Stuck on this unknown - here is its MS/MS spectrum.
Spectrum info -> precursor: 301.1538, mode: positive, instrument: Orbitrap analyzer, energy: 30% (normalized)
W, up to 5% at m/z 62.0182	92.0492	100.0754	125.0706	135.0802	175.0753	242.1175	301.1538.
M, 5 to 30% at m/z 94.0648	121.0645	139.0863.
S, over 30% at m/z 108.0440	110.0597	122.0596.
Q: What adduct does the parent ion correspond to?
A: [M+H]+
Q: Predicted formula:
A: C17H20N2O3
Q: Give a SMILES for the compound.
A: COc1ccc(CCC(=O)NCc2cccnc2OC)cc1
